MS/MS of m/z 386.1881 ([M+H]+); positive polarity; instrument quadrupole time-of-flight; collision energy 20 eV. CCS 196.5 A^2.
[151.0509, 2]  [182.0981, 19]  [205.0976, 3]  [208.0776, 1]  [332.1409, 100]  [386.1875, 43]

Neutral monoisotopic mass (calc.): 385.1802. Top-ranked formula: C21H24FN3O3. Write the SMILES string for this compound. O=C(NCc1ccnc(OCC2CC2)c1)N1CCOC(c2ccccc2F)C1.
